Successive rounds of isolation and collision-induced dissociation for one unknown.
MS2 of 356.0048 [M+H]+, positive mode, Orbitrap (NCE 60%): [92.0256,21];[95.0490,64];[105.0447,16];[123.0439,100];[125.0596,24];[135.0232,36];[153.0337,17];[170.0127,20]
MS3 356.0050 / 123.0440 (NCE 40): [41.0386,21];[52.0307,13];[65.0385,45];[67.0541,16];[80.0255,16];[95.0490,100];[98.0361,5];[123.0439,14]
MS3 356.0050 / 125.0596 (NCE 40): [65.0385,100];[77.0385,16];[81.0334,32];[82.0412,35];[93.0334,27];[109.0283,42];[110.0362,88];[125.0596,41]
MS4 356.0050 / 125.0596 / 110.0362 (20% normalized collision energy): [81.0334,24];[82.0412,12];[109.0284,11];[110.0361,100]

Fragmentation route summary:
C14H16BrNO3P+, minus C7H9BrNOP gives C7H7O2+
C14H16BrNO3P+, minus C7H7BrNOP gives C7H9O2+, minus CH3 gives C6H6O2+
Q: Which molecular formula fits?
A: C14H15BrNO3P
Q: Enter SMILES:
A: COc1ccc(OP(C)(=O)Nc2cccc(Br)c2)cc1
